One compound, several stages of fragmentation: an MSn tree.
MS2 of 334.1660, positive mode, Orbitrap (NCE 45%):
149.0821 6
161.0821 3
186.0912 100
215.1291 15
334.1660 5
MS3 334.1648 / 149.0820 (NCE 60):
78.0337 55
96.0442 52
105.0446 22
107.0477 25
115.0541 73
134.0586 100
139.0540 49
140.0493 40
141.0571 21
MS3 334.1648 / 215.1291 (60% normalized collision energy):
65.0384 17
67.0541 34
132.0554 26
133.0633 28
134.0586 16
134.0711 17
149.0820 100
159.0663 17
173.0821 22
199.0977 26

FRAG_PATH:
C19H20N5O+, minus C12H11NO gives C7H9N4+
C19H20N5O+, minus C7H5NO gives C12H15N4+
- What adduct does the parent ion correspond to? [M+H]+
- Formula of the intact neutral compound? C19H19N5O
- Identify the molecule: 2-(1-{3-methyl-3H-imidazo[4,5-b]pyridin-2-yl}piperidin-3-yl)-1,3-benzoxazole
- Please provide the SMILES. n1(C)c(N2CCCC(c3nc4ccccc4o3)C2)nc2cccnc21
